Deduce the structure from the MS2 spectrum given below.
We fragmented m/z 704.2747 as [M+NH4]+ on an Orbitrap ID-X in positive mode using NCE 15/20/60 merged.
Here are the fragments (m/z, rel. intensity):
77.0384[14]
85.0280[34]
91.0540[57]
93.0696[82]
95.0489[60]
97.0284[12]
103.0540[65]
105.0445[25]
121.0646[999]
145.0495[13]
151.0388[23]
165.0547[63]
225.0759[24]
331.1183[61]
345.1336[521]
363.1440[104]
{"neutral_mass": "686.2422", "precursor_ion": "C31H46NO17+", "fragments": "363.1440 C19H23O7+, 345.1336 C19H21O6+, 121.0646 C8H9O+, 103.0540 C8H7+, 93.0696 C7H9+", "diagnostic_ions": "91.0540 = benzyl/tropylium", "formula": "C31H42O17", "rdbe": "11", "class": "Prenol lipids / Terpene glycosides", "np_class": "Terpenoids > Monoterpenoids > Secoiridoid monoterpenoids", "groups": "ester, phenol, alcohol, methoxy, glycoside, benzene ring", "smiles": "CC=C1C(OC2OC(COC3OC(CO)C(O)C(O)C3O)C(O)C(O)C2O)OC=C(C(=O)OC)C1CC(=O)OCCc1ccc(O)cc1", "name": "Excelside b"}
